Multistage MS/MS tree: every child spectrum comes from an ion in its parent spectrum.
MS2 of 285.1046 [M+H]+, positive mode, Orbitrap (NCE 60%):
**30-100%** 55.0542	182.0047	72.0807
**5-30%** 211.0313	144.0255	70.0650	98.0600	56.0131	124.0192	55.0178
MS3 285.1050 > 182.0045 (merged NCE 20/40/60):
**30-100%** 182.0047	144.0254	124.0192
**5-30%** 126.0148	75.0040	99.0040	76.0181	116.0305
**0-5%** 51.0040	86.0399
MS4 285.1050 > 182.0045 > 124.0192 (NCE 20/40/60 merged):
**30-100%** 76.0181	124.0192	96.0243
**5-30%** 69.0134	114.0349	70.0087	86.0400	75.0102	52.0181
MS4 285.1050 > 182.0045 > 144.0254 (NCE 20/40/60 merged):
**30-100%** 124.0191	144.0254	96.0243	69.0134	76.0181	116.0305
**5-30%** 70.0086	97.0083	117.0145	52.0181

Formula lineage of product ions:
C13H15F2N2O3+ -(C5H13NO)-> C8H2F2NO2+
1. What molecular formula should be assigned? C13H14F2N2O3
2. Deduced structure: COC(=O)c1c(F)ccc(NC(=O)N2CCCC2)c1F
